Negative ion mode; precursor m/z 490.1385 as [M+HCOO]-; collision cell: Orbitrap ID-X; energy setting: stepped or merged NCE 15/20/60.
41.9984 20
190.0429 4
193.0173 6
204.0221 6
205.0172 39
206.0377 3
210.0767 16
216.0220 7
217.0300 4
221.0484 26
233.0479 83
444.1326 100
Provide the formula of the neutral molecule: C22H24ClN3O5. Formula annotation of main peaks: 444.1326 C22H23ClN3O5-; 233.0479 C12H10ClN2O-; 221.0484 C11H10ClN2O-; 205.0172 C10H6ClN2O-; 41.9984 CNO-. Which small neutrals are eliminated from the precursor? CH2O2 (formic acid from the adduct) to 444.1326. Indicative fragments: 41.9984 = cyanate. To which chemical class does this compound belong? Piperidines. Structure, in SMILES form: COc1cc(C(=O)N2CCC3(CC2)NC(=O)c2ccc(Cl)cc2N3)cc(OC)c1OC. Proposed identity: 7'-CHLORO-1-(3,4,5-TRIMETHOXYBENZOYL)-3',4'-DIHYDRO-1'H-SPIRO[PIPERIDINE-4,2'-QUINAZOLIN]-4'-ONE.
